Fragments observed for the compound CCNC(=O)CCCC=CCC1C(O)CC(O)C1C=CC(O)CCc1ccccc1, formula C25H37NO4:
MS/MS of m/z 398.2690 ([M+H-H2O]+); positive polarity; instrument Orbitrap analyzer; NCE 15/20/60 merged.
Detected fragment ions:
mz,intensity
44.0130,98
46.0651,340
67.0540,91
72.0442,109
79.0540,105
91.0540,999
105.0697,197
115.0541,97
117.0697,327
128.0618,129
129.0697,204
131.0854,222
141.0698,105
143.0854,143
158.1175,129
196.1696,194
275.1793,107
317.1901,163
336.2322,85
362.2478,340
